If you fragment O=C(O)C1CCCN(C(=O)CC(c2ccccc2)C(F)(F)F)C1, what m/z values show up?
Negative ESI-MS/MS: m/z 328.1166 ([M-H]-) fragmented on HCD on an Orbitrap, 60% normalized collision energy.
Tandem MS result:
- major [30-100%]: 128.0711 155.0370
- moderate [5-30%]: 175.0431
